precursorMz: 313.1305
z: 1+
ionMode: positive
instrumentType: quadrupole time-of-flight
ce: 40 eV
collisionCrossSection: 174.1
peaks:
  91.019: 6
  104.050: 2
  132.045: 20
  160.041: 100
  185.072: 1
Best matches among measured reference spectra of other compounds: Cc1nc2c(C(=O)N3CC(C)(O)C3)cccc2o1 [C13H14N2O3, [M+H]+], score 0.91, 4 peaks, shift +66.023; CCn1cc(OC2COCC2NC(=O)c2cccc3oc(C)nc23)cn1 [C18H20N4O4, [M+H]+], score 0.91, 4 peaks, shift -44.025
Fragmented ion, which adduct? [M+H]+
Calc. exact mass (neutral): 312.1222
Which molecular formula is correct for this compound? C16H16N4O3
Fragment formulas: 160.041 C9H6NO2+; 132.045 C8H6NO+
Q: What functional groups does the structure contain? amide, alcohol, benzene ring, pyrazole
Structure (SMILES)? Cc1nc2cc(C(=O)NC3CC(O)C3n3cccn3)ccc2o1
